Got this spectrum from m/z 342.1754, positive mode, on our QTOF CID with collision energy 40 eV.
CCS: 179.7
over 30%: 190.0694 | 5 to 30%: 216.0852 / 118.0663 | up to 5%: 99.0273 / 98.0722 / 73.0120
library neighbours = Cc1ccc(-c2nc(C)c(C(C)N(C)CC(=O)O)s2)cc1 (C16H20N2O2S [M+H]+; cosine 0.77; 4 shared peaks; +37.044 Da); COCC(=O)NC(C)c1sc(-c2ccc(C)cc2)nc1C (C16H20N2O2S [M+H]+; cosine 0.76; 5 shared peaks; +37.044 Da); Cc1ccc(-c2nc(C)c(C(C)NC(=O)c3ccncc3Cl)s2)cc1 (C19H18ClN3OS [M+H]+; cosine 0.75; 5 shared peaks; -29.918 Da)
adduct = [M+H]+
formula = C18H23N5S
fragments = 216.0852 C13H14NS+; 190.0694 C11H12NS+
name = [(1-ethyl-1H-1,2,3-triazol-5-yl)methyl]({1-[4-methyl-2-(4-methylphenyl)-1,3-thiazol-5-yl]ethyl})amine
smiles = Cc1ccc(-c2nc(C)c(C(C)NCc3cnnn3CC)s2)cc1
